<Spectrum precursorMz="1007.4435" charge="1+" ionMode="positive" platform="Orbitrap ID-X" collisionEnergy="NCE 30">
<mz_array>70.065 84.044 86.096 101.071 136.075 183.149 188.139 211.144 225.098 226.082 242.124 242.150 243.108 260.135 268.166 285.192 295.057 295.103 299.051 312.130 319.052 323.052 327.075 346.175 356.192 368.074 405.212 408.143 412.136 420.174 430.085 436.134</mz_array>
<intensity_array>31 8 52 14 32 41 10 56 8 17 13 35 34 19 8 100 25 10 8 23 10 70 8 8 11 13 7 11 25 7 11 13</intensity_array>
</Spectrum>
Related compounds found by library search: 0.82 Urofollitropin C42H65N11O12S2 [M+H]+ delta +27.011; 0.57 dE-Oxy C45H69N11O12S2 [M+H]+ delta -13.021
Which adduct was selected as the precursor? [M+H]+
Write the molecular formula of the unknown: C43H66N12O12S2
For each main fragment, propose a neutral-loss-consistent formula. 285.192 C13H25N4O3+, 242.150 C11H20N3O3+, 136.075 C8H10NO+, 86.096 C5H12N+, 70.065 C4H8N+
Characteristic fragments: 136.075 = tyrosine immonium, 86.096 = leucine/isoleucine immonium, 70.065 = pyrrolinium (proline/pyrrolidine immonium)
Which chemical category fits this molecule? Amino acids, peptides, and analogues
Classify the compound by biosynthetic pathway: Amino acids and Peptides / Oligopeptides
Structural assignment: CCC(C)C1NC(=O)C(Cc2ccc(O)cc2)NC(=O)C(N)CSSCC(C(=O)N2CCCC2C(=O)NC(CC(C)C)C(=O)NCC(N)=O)NC(=O)C(CC(N)=O)NC(=O)C(CCC(N)=O)NC1=O
Identity: oxystin
Reported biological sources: Oxystelma esculentum
